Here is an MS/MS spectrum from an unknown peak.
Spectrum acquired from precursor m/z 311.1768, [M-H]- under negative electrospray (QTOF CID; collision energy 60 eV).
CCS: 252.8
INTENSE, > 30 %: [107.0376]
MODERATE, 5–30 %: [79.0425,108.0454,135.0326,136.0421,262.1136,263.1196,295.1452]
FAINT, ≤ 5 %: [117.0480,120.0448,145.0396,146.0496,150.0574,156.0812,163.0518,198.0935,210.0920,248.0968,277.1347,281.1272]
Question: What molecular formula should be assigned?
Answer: C19H24N2O2
Question: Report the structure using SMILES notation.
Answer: Cc1cc(=O)c(C(=O)N(C)Cc2ccc(C(C)(C)C)cc2)c[nH]1
Question: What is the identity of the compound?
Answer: N-[(4-tert-butylphenyl)methyl]-N,6-dimethyl-4-oxo-1,4-dihydropyridine-3-carboxamide
